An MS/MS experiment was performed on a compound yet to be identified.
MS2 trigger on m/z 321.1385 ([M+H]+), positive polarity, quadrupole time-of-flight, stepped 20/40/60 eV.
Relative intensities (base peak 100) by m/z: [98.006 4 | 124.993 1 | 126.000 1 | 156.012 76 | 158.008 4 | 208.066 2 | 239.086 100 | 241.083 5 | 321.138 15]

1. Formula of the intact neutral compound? C15H20N4O2S
2. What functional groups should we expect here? amide; methoxy; pyrrolidine; pyrazole; thiazole
3. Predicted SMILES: COCc1nc(C(=O)N2CCCC2Cn2cc(C)cn2)cs1
